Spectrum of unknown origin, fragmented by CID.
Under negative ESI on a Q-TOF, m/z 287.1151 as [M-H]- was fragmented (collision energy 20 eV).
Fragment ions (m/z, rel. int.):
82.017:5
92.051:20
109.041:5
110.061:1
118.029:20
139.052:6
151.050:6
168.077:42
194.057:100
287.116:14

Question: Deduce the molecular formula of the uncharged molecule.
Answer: C14H16N4O3
Question: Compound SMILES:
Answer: O=C(Cc1ccncc1)NC1COCC1Oc1cn[nH]c1
